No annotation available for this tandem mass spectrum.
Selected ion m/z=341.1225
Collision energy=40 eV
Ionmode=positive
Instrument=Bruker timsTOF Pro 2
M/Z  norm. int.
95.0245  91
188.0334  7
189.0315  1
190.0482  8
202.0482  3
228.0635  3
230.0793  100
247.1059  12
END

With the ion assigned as [M+H]+, the free molecule has mass 341.1225 - 1.0073 = 340.1152.
Candidates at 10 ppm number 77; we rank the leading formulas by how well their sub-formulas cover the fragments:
C10H13FN10O3 -1.1 ppm, 100%
C13H12N10O2 +2.2 ppm, 100%
C15H15F3N4O2 +1.5 ppm, 99%
Fragments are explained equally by C15H15F3N4O2 and C13H12N10O2; identified formula C15H15F3N4O2 (+1.5 ppm, RDBE 9).
Annotated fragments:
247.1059 C11H14F3N2O+, loss of C4H2N2O
230.0793 C11H11F3NO+, loss of C4H5N3O
190.0482 C8H7F3NO+, loss of C7H9N3O
188.0334 C8H5F3NO+, loss of C7H11N3O
95.0245 C4H3N2O+, loss of C11H13F3N2O
Which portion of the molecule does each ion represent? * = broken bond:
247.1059 *NC1CCN(c2cccc(OC(F)(F)F)c2)C1
230.0793 *C1CCN(c2cccc(OC(F)(F)F)c2)C1
95.0245 *C(=O)c1cn[nH]c1
Identified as N-{1-[3-(trifluoromethoxy)phenyl]pyrrolidin-3-yl}-1H-pyrazole-4-carboxamide (C15H15F3N4O2); SMILES: O=C(NC1CCN(c2cccc(OC(F)(F)F)c2)C1)c1cn[nH]c1
